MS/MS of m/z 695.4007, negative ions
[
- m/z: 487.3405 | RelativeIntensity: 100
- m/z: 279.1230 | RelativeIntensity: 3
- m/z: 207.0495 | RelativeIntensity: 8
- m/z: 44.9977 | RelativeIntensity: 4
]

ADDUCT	[M+HCOO]-
FORMULA	C36H58O10
CLASS	Prenol lipids / Terpene glycosides
SMILES	CC1CCC2(C(=O)OC3OC(CO)C(O)C(O)C3O)CCC3(C)C(=CCC4C5(C)CCC(O)C(C)(CO)C5CCC43C)C2C1(C)O
NAME	Pedunculoside
MAIN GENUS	Ilex
INSTRUMENT	Orbitrap ID-X
COLLISION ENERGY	NCE 30%
